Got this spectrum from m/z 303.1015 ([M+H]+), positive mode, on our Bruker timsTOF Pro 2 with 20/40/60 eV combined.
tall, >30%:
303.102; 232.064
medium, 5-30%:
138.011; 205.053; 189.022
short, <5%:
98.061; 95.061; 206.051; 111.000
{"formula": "C15H15ClN4O", "smiles": "C1(Nc2ccnc(-c3cccc(Cl)c3)n2)CCN(C)C1=O"}
